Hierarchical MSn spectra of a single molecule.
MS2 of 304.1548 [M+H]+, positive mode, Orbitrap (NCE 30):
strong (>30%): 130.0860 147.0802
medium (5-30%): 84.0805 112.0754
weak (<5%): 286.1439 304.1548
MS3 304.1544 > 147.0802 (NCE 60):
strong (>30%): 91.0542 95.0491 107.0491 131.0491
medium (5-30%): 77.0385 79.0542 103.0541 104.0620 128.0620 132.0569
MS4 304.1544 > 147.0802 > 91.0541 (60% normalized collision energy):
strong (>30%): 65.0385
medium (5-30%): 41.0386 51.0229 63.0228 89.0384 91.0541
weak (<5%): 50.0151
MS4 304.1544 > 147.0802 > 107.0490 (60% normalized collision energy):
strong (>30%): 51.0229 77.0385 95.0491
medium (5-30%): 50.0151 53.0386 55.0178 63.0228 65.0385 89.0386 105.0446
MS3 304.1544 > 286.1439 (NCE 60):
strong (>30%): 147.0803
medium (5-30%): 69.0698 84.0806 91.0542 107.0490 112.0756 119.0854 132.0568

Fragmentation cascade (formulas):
C17H22NO4+ -(C7H11NO3)-> C10H11O+ -(C3H4O)-> C7H7+
C17H22NO4+ -(C7H11NO3)-> C10H11O+ -(C3H4)-> C7H7O+
C17H22NO4+ -(H2O)-> C17H20NO3+
- So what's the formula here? C17H21NO4
- Structural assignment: OC(=O)C1CCCN(C(=O)C2CCCc3c(O)cccc32)C1
